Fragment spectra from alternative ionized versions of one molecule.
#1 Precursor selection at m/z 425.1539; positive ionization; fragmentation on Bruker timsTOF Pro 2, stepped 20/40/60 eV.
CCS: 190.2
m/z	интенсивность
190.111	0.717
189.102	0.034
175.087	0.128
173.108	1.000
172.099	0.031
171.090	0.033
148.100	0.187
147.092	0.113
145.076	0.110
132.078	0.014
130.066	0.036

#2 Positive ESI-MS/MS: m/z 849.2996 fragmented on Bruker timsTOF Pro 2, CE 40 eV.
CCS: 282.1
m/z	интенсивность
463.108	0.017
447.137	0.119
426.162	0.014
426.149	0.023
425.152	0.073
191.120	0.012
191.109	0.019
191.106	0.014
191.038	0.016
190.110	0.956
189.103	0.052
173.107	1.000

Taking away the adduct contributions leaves 424.1466 from 425.1539 as [M+H]+; 424.1462 from 849.2996 as [2M+H]+.
Formula	C23H24N2O4S
Fragments	from the [2M+H]+ precursor, 190.110 C11H14N2O+, 189.103 C11H13N2O+, 173.107 C11H13N2+
Smiles	CCOc1ccc(S(=O)(=O)N2CCCc3cccc(NC(C)=O)c32)c2ccccc12
